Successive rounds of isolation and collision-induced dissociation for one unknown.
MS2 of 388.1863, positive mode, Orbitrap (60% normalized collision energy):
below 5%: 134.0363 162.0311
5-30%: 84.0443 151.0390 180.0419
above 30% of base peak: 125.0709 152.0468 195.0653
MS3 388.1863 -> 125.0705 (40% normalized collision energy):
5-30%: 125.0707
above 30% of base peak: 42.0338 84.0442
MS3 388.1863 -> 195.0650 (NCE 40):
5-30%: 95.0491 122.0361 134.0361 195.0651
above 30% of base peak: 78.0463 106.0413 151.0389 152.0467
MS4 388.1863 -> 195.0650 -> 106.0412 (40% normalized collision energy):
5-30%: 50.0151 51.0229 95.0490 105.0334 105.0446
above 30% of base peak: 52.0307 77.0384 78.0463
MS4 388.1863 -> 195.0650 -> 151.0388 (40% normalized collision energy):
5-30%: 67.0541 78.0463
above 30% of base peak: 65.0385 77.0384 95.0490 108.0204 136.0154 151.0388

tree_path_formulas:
C20H26N3O5+ -(C14H17NO4)-> C6H9N2O+
C20H26N3O5+ -(C10H15N3O)-> C10H11O4+ -(C3H5O3)-> C7H6O+
C20H26N3O5+ -(C10H15N3O)-> C10H11O4+ -(C2H4O)-> C8H7O3+
1. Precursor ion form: [M+H]+
2. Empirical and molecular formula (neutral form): C20H25N3O5
3. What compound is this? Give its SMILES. COc1ccc(C(=O)N2CCC(Oc3cc(C)nc(C)n3)C2)c(OC)c1OC
